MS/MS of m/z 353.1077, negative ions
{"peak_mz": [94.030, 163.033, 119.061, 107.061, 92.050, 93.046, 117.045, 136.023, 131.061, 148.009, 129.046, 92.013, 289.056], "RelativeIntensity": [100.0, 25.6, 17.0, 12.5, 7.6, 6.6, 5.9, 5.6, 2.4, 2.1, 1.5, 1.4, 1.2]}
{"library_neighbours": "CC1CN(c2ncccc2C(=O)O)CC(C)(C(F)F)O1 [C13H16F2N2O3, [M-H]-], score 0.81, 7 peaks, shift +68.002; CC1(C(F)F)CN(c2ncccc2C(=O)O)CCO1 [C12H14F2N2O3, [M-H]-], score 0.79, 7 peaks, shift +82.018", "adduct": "[M-H]-", "neutral_mass": "354.1150", "candidate_formulas": "C18H18N4O2S (-0.2 ppm), C18H24ClO3P (-0.5 ppm), C13H21F2N2O5P (-1.8 ppm), C15H25ClFO4P (-3.7 ppm), C21H20FO2P (-9.9 ppm); 94 CHNOPSFCl formulas within 10 ppm", "formula": "C18H18N4O2S", "precursor_ion": "C18H17N4O2S-", "fragments": "163.033 C8H7N2S-; 119.061 C7H7N2-; 117.045 C7H5N2-; 107.061 C6H7N2-; 93.046 C5H5N2-", "name": "N-(2-methyl-1,3-benzothiazol-6-yl)-2-(morpholin-4-yl)pyridine-3-carboxamide", "smiles": "Cc1nc2ccc(NC(=O)c3cccnc3N3CCOCC3)cc2s1", "instrument": "Bruker timsTOF Pro 2", "collision_energy": "60 eV", "ccs": "189.1"}
